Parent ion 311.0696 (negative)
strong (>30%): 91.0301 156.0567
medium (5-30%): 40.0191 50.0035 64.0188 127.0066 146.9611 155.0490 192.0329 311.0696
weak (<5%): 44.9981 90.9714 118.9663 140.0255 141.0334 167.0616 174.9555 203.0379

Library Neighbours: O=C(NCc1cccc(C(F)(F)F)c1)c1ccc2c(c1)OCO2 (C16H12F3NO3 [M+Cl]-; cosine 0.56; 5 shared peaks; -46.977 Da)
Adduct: [M-H]-
Candidate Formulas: C10H14F2N2O7 (-0.1 ppm), C11H18FO7P (-1.7 ppm), C16H13ClN4O (-2.9 ppm), C11H15F3N2O3S (+4.3 ppm); 36 CHNOPSFCl formulas within 5 ppm
Formula: C16H13ClN4O
Fragments: 192.0329 C9H7ClN3-, 156.0567 C9H6N3-, 91.0301 C5H3N2-
Groups: amide, benzene ring, pyridine, pyrazole, aryl chloride
Smiles: Cc1c(C(=O)Nc2ccccc2)cnn1-c1cccnc1Cl
Instrument: Orbitrap ID-X, MSn scans merged into one pseudo-MS2
Collision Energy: NCE 20/30/40/60 merged
